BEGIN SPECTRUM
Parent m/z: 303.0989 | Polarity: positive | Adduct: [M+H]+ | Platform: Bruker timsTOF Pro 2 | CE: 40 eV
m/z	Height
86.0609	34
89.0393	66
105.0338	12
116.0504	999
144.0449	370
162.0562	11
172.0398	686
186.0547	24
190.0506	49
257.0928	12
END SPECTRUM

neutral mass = 302.0903
fragments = 172.0398 C10H6NO2+; 144.0449 C9H6NO+; 116.0504 C8H6N+; 86.0609 C4H8NO+
formula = C15H14N2O5
groups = carboxylic acid; amide; benzene ring; morpholine
smiles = O=C(O)C1CN(C(=O)c2coc(-c3ccccc3)n2)CCO1
